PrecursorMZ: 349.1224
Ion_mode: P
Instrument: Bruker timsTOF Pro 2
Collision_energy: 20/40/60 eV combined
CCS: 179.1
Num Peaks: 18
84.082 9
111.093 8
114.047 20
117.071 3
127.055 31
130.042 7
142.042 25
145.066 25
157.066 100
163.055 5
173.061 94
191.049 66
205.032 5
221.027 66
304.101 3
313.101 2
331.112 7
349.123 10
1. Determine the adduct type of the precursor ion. [M+H]+
2. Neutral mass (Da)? 348.1144
3. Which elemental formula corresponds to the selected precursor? C17H21N2O4S+
4. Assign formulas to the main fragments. 221.027 C11H9O3S+; 157.066 C11H9O+; 145.066 C10H9O+; 142.042 C10H6O+; 127.055 C10H7+; 114.047 C9H6+; 111.093 C6H11N2+; 84.082 C5H10N+
5. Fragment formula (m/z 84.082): C5H10N+
6. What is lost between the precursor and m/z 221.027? C6H12N2O
7. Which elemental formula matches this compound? C17H20N2O4S
8. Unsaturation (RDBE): 9
9. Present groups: lactam, methoxy, sulfonamide, benzene ring
10. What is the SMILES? c1(S(=O)(=O)NC2CCCCNC2=O)ccc(OC)c2ccccc12
